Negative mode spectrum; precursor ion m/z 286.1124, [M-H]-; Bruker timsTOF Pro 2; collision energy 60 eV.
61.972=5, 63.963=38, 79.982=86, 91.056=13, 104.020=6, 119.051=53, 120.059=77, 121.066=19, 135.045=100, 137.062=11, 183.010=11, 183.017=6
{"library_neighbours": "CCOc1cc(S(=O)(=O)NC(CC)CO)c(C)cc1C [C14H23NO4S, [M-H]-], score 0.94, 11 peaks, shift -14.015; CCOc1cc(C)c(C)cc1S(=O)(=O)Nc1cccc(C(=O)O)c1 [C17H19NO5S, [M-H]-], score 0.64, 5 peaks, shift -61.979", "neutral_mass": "287.1191", "formula": "C13H21NO4S", "smiles": "CCC(CO)NS(=O)(=O)c1cc(OC)c(C)cc1C", "name": "N-(1-hydroxybutan-2-yl)-5-methoxy-2,4-dimethylbenzene-1-sulfonamide"}
